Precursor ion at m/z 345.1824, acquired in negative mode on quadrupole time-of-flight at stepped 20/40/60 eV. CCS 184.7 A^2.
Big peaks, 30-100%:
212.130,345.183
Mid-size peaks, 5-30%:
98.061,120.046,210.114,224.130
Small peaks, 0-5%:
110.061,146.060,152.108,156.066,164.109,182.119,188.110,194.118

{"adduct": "[M-H]-", "formula": "C19H26N2O4", "smiles": "O=C(NC1(CO)CCOCC1)C1CCCN(C(=O)c2ccccc2)C1", "name": "1-benzoyl-N-[4-(hydroxymethyl)oxan-4-yl]piperidine-3-carboxamide"}
